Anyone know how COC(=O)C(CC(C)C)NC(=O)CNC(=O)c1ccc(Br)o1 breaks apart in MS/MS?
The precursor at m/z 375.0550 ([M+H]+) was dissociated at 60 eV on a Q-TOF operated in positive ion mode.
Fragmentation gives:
high, over 30%: 172.924 [C5H2BrO2+]
mid, 5 to 30%: 86.098 [C5H12N+], 116.934 [C3H2Br+]
CCS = 184.1
